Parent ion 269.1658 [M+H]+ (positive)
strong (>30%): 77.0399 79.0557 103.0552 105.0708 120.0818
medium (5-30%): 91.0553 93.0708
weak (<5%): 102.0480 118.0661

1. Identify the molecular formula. C17H20N2O
2. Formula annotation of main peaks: 105.0708 C8H9+; 103.0552 C8H7+; 77.0399 C6H5+
3. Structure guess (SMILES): Cc1ccc(CNC(=O)C(N)Cc2ccccc2)cc1
4. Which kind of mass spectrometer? Bruker timsTOF Pro 2
5. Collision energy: 60 eV
6. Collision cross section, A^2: 169.6
